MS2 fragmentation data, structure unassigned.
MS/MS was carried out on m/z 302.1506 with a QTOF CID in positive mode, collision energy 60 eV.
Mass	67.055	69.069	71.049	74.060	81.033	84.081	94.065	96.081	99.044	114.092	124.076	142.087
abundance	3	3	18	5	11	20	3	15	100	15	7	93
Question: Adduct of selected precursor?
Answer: [M+H]+
Question: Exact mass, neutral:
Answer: 301.1426
Question: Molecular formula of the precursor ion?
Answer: C16H20N3O3+
Question: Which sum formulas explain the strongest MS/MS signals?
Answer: 142.087 C7H12NO2+, 99.044 C5H7O2+, 84.081 C5H10N+
Question: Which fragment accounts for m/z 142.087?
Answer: C7H12NO2+
Question: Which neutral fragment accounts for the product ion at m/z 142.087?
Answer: C9H8N2O
Question: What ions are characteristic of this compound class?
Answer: 84.081 = tetrahydropyridinium (piperidine type)
Question: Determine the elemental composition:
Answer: C16H19N3O3
Question: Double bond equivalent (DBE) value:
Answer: 9
Question: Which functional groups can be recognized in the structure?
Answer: carboxylic acid; tertiary amine; benzene ring; piperidine
Question: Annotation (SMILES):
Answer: Cc1ccc(-c2noc(CN3CCCC(C(=O)O)C3)n2)cc1
